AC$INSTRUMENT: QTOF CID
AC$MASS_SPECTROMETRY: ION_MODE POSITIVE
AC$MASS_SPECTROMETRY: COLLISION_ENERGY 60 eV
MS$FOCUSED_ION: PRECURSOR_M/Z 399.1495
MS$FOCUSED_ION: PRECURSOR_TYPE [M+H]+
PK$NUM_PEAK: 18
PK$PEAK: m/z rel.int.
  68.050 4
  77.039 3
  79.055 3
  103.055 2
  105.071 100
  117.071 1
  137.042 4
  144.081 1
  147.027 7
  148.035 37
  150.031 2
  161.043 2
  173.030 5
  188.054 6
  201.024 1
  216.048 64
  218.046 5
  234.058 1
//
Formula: C20H22N4O3S
Name: (3R,5R)-5-(5-ethyl-1,3,4-oxadiazol-2-yl)-1-{2-[(4-methylphenyl)methyl]-1,3-thiazole-4-carbonyl}pyrrolidin-3-ol
Smiles: CCc1nnc(C2CC(O)CN2C(=O)c2csc(Cc3ccc(C)cc3)n2)o1
